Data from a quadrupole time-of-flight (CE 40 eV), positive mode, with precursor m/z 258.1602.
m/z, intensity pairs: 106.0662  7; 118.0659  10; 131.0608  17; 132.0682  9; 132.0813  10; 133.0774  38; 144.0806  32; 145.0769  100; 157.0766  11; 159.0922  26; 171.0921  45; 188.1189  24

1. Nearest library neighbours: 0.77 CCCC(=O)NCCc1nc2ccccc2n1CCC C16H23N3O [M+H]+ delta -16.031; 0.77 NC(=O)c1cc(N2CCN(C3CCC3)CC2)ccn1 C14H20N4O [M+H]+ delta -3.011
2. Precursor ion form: [M+H]+
3. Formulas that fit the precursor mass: C15H19N3O (+0.4 ppm), C8H16FN9 (+6.4 ppm), C14H24ClNO (-6.7 ppm), C9H21F2N3O3 (-8.5 ppm); 8 CHNOPSFCl formulas within 10 ppm
4. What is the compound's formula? C15H19N3O
5. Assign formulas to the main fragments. 171.0921 C11H11N2+; 145.0769 C9H9N2+; 133.0774 C8H9N2+
6. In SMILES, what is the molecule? CC(C)C(=O)N1CCN(c2ccccc2C#N)CC1
